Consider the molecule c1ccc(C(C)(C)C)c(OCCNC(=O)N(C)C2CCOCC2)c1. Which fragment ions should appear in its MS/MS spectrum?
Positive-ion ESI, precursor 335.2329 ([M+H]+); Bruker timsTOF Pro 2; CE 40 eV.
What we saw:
strong (>30%): 83.0503 [C5H7O+] 85.0658 [C5H9O+] 101.0715 [C4H9N2O+] 113.0717 [C5H9N2O+] 116.1078 [C6H14NO+] 185.1297 [C9H17N2O2+]
medium (5-30%): 138.0921 [C8H12NO+]
weak (<5%): 67.0536 [C5H7+] 150.0914 [C9H12NO+]
CCS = 270.6
